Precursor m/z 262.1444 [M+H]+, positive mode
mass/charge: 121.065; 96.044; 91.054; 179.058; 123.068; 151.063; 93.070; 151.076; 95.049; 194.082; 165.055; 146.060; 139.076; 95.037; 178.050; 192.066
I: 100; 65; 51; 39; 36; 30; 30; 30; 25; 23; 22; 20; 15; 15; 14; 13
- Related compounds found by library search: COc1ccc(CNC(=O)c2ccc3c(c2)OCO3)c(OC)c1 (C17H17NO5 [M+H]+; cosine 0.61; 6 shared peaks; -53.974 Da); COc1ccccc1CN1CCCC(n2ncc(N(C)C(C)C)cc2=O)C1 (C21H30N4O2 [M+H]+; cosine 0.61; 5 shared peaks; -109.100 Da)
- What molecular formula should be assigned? C15H19NO3
- Label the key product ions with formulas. 179.058 C9H9NO3+; 151.063 C8H9NO2+; 121.065 C8H9O+; 93.070 C7H9+; 91.054 C7H7+
- Any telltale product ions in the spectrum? 91.054 = benzyl/tropylium
- Chemical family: Isoindolines
- npclassifier: Alkaloids; Pseudoalkaloids; Isoindole alkaloids
- Please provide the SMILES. COc1c(C)c(OCC=C(C)C)cc2c1CNC2=O
- Compound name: Zinnimidine
- Typical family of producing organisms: Pleosporaceae
- MS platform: Orbitrap ID-X
- Which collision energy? NCE 60
